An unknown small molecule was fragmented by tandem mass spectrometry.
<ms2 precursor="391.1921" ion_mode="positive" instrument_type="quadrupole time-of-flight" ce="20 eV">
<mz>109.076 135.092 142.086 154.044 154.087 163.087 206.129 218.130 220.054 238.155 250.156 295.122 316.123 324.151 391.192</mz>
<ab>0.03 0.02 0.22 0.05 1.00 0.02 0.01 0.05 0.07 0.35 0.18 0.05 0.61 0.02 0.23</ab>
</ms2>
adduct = [M+H]+
neutral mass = 390.1838
precursor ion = C18H27N6O2S+
fragments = 316.123 C15H18N5OS+, 238.155 C12H20N3O2+, 154.087 C8H12NO2+
formula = C18H26N6O2S
rdbe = 9
groups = lactam, methoxy, aniline nitrogen, pyrazole
smiles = C1(=O)CC(CNc2nc(C3CC3)ns2)C(c2cnn(C)c2C)N1CCOC
